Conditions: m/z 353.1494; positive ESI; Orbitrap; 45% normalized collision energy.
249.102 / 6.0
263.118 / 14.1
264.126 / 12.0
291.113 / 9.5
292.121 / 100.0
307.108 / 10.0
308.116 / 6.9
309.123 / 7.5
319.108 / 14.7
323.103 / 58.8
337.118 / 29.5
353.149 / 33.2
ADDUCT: [M+H]+
FORMULA: C20H20N2O4
SMILES: c1ccc(O)cc1-c1cnc(N)c(-c2cc(OC)c(OC)c(OC)c2)c1
